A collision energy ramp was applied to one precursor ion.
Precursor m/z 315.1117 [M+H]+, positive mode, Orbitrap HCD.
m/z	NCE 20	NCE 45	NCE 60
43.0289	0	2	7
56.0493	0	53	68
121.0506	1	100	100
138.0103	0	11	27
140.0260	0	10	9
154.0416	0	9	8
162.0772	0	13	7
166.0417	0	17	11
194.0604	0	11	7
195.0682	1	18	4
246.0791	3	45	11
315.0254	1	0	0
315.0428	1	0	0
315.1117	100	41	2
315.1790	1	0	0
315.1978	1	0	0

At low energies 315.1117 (C15H16ClN6+) dominates the spectrum; 121.0506 (C5H5N4+) does so at high energies.
Q: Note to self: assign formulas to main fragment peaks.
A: 195.0682 C10H12ClN2+; 194.0604 C10H11ClN2+; 166.0417 C9H9ClN+; 162.0772 C7H8N5+; 140.0260 C7H7ClN+; 138.0103 C7H5ClN+; 121.0506 C5H5N4+; 56.0493 C3H6N+
Q: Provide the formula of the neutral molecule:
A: C15H15ClN6
Q: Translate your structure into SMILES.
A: N1(c2ccc(Cl)cc2)CCN(c2ccc3nncn3n2)CC1
